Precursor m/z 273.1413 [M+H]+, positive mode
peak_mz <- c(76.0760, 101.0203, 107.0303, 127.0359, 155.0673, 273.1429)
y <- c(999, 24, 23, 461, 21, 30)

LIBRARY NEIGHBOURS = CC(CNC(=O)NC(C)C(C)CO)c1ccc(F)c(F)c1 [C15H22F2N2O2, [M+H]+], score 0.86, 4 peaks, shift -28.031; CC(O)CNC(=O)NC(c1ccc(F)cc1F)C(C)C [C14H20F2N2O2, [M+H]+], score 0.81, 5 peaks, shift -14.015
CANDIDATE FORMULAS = C6H18F2N8S (-1.1 ppm), C13H18F2N2O2 (+1.4 ppm), C16H17FN2O (+5.6 ppm); 18 CHNOPSFCl formulas within 10 ppm
FORMULA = C13H18F2N2O2
FRAGMENTS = 127.0359 C7H5F2+, 76.0760 C3H10NO+
SMILES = CC(CO)NC(=O)NCC(C)c1ccc(F)c(F)c1
INSTRUMENT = Bruker timsTOF Pro 2
COLLISION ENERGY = stepped 20/40/60 eV
CCS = 155.9
